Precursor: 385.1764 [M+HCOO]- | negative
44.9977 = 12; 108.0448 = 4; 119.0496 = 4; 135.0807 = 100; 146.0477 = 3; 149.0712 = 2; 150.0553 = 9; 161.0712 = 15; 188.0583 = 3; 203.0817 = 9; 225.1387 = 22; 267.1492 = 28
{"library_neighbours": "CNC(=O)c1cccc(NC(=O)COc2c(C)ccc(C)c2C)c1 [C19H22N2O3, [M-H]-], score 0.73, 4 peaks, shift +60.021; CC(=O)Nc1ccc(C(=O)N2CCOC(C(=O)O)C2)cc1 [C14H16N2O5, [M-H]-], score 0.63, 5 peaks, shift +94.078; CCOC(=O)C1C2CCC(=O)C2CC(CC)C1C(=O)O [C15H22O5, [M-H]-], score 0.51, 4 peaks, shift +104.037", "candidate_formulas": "C12H28N4O5S (+0.5 ppm), C20H24N2O3 (-1.5 ppm), C13H24N8OS (-3.5 ppm), C15H27F3N2OS (-4.2 ppm); 21 CHNOPSFCl formulas within 5 ppm", "formula": "C20H24N2O3", "rdbe": "10", "smiles": "c1cc(OC(C)C(=O)Nc2cccc(NC(C)=O)c2)ccc1C(C)C", "instrument": "Orbitrap ID-X", "collision_energy": "NCE 60%"}
